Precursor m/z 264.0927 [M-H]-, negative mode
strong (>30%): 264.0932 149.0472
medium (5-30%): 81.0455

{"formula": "C11H15N5OS", "smiles": "CC(C)Cc1nnc(NC(=O)c2ccnn2C)s1", "instrument": "Bruker timsTOF Pro 2", "collision_energy": "20/40/60 eV combined", "ccs": "164.2"}
